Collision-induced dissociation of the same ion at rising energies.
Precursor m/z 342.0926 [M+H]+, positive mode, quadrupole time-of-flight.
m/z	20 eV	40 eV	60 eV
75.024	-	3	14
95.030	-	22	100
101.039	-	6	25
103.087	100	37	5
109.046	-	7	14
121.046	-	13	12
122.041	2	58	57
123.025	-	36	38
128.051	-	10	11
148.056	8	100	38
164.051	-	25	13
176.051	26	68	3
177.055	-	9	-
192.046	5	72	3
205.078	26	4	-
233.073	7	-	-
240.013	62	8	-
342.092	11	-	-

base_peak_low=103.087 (C4H11N2O+); base_peak_high=95.030 (C6H4F+)
1. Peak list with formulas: 240.013 C10H7FNO3S+; 176.051 C10H7FNO+; 164.051 C9H7FNO+; 148.056 C9H7FN+; 109.046 C7H6F+; 103.087 C4H11N2O+; 95.030 C6H4F+
2. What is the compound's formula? C14H16FN3O4S
3. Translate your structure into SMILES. CN(C)C(=O)CNS(=O)(=O)Cc1cc(-c2ccc(F)cc2)no1
